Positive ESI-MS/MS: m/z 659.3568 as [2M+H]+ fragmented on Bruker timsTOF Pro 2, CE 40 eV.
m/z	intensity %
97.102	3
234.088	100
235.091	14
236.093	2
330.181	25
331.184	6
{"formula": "C18H23N3O3", "fragments": "330.181 C18H24N3O3+, 234.088 C11H12N3O3+", "smiles": "Cc1nnc(-c2cccc(NC(=O)COC3CCCC(C)C3)c2)o1", "name": "N-[3-(5-methyl-1,3,4-oxadiazol-2-yl)phenyl]-2-[(3-methylcyclohexyl)oxy]acetamide"}
